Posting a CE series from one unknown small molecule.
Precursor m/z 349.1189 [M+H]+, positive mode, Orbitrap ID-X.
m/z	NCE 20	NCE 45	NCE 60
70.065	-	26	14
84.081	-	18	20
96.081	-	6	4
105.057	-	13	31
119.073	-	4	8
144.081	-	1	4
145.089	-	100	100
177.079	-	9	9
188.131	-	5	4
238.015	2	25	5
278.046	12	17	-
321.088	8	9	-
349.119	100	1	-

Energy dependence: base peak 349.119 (C15H20F3N2O2S+) at low CE -> 145.089 (C10H11N+) at high CE.
formula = C15H19F3N2O2S
smiles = O=S(=O)(c1ccc(N2CCC(N3CCCC3)C2)cc1)C(F)(F)F
